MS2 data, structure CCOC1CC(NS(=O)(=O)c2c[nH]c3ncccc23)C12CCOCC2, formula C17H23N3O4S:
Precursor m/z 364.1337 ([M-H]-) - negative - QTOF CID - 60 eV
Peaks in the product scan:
- Tall [above 30% of base peak]: 117.046 [C7H5N2-] 116.038 [C7H4N2-]
- Medium [5-30%]: 132.033 115.030 [C7H3N2-]
- Short [below 5%]: 180.000 [C7H4N2O2S-]
